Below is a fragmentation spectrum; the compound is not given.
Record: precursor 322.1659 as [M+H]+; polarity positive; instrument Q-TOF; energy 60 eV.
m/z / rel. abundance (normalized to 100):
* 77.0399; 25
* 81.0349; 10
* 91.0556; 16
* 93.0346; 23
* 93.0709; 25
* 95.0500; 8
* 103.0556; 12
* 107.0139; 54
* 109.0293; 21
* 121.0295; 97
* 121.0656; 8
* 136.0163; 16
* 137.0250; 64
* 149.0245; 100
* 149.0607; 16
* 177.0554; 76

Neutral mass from [M+H]+: 322.1659 - 1.0073 = 321.1586 Da.
Formula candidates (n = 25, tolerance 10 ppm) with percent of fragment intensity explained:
C17H23NO5 +3.1 ppm, 100%
C15H20FN5O2 -4.6 ppm, 71%
C16H24N3O2P -6.2 ppm, 71%
The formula C17H23NO5 best accounts for the observed fragments, at +3.1 ppm and RDBE 7.
Proposed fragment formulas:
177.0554 C10H9O3+, loss of C7H15NO2
149.0245 C8H5O3+, loss of C9H19NO2
137.0250 C7H5O3+, loss of C10H19NO2
121.0295 C7H5O2+, loss of C10H19NO3
107.0139 C6H3O2+, loss of C11H21NO3
93.0709 C7H9+, loss of C10H15NO5
77.0399 C6H5+, loss of C11H19NO5; phenyl
Portions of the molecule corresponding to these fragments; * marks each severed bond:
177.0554 *C(=O)c1ccc2c(c1)OCCCO2
Everything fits 3-[(3,4-dihydro-2H-1,5-benzodioxepin-7-yl)formamido]-3,4-dimethylpentanoic acid, C17H23NO5, SMILES CC(C)C(C)(CC(=O)O)NC(=O)c1ccc2c(c1)OCCCO2.
